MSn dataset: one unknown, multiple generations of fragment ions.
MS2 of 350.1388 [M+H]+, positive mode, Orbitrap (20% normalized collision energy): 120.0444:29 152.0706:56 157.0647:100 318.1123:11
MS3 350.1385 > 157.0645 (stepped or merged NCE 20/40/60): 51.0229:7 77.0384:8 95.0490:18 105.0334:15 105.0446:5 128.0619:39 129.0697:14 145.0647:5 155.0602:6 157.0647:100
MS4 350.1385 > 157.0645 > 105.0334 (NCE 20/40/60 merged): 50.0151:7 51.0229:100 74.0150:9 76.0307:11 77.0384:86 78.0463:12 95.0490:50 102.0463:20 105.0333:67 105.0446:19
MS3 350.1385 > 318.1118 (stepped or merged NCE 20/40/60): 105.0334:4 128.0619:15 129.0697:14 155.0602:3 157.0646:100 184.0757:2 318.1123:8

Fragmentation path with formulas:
C21H20NO4+ -(C10H11NO3)-> C11H9O+ -(C4H4)-> C7H5O+
C21H20NO4+ -(CH4O)-> C20H16NO3+
Formula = C21H19NO4
Smiles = COC(=O)c1ccccc1NC(=O)CCc1ccc(-c2ccccc2)o1
